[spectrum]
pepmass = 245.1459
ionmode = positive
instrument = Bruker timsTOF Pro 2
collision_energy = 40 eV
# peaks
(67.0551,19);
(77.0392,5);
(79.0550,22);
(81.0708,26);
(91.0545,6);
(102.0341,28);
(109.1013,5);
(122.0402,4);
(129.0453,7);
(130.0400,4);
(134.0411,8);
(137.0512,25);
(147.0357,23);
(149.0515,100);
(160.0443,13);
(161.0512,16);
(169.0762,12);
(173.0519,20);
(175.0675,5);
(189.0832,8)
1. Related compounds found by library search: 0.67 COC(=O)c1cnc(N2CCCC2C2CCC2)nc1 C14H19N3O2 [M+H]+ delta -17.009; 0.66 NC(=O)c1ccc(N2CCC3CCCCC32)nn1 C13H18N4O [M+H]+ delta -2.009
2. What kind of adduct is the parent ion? [M+H-H2O]+
3. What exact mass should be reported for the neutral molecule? 262.1481
4. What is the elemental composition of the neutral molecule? C15H19FN2O
5. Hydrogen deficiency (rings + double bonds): 7
6. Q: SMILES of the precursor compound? N#Cc1ccc(NCC2(C(O)C(C)C)CC2)c(F)c1
